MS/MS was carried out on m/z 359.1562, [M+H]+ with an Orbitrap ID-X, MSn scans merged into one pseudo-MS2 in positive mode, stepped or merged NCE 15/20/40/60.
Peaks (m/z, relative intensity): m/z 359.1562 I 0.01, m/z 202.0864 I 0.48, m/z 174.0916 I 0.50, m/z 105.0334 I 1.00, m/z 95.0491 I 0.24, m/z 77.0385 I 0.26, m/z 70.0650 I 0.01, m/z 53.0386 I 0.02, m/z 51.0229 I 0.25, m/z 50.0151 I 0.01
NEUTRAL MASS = 358.1493
PRECURSOR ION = C20H21F2N2O2+
FRAGMENTS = 202.0864 C12H12NO2+; 174.0916 C11H12NO+; 105.0334 C7H5O+; 95.0491 C6H7O+; 77.0385 C6H5+; 51.0229 C4H3+
DIAGNOSTIC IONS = 105.0334 = benzoyl, 77.0385 = phenyl
FORMULA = C20H20F2N2O2
RDBE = 11
GROUPS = amide; benzene ring; pyrrolidine; aryl fluoride
SMILES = c1(F)cccc(F)c1CCNC(=O)C1CCCN1C(=O)c1ccccc1
NAME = 1-benzoyl-N-[2-(2,6-difluorophenyl)ethyl]pyrrolidine-2-carboxamide
